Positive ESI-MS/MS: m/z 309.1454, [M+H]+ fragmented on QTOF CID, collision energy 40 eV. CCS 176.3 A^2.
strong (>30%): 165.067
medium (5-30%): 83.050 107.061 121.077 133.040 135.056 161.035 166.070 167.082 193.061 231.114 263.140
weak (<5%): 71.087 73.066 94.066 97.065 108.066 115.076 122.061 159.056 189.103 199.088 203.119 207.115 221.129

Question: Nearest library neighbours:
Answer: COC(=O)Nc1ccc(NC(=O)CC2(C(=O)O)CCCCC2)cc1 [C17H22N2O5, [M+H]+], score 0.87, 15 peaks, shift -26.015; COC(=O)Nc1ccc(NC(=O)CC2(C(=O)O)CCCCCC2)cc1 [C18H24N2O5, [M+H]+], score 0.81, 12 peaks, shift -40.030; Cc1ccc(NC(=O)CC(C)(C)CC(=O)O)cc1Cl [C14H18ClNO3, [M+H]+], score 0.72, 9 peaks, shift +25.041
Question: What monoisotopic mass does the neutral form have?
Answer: 308.1372
Question: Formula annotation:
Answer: C15H20N2O5
Question: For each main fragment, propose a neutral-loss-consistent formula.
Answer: 165.067 C8H9N2O2+, 133.040 C7H5N2O+, 83.050 C5H7O+
Question: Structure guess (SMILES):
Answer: COC(=O)Nc1ccc(NC(=O)CC(C)(C)CC(=O)O)cc1
